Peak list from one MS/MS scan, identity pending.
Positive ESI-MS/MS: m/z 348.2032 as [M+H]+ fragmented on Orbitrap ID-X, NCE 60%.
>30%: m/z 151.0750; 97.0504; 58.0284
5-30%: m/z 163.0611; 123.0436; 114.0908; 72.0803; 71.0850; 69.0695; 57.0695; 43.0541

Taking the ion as [M+H]+, the neutral mass is 348.2032 - 1.0073 = 347.1959 Da.
Candidates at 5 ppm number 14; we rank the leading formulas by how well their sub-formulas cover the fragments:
C17H25N5O3 +0.5 ppm, 100%
C14H26FN5O4 -2.8 ppm, 93%
C12H26ClN9O +3.0 ppm, 93%
C11H26N9O2P +3.5 ppm, 93%
Assigned: C17H25N5O3; ppm error +0.5; rings + double bonds 8.
So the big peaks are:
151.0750 C9H11O2+, loss of C8H15N5O
114.0908 C6H12NO+, loss of C11H14N4O2
97.0504 C3H5N4+, loss of C14H21NO3
72.0803 C4H10N+, loss of C13H16N4O3
58.0284 C2H4NO+, loss of C15H22N4O2
57.0695 C4H9+, loss of C13H17N5O3; butyl cation
43.0541 C3H7+, loss of C14H19N5O3
What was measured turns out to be CCOc1cc(CNc2ncn[nH]2)ccc1OCC(=O)NC(C)(C)C, i.e. C17H25N5O3.
Positional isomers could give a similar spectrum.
